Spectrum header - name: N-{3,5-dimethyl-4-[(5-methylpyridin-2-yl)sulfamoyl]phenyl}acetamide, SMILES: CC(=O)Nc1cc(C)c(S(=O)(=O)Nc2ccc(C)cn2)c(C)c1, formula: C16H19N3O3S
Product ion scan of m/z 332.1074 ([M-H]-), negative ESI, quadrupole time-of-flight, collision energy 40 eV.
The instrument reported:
Peak m/z;Int. (%);label
105.0454;9;C6H5N2-
106.0537;16;C6H6N2-
120.0822;46;C8H10N-
146.0614;5;C9H8NO-
149.0709;3;
161.0843;11;C10H11NO-
162.0925;100;C10H12NO-
170.0154;3;C6H6N2O2S-
180.0493;5;C9H10NOS-
187.0876;6;
208.0432;23;C10H10NO2S-
227.1181;8;
227.1236;3;
268.1450;20;
Collision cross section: 178.2
